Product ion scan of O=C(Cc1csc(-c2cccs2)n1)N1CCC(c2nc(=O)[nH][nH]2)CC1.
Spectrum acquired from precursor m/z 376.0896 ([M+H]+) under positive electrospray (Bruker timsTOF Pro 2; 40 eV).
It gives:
MZ | Abundance | Ion
70.995 | 4 | 
110.006 | 2 | C5H4NS+
152.082 | 7 | C7H10N3O+
167.093 | 12 | C7H11N4O+
169.109 | 100 | C7H13N4O+
179.994 | 94 | C8H6NS2+
181.990 | 9 | 
207.989 | 64 | C9H6NOS2+
209.985 | 7 | 
Ion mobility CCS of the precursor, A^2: 178.8
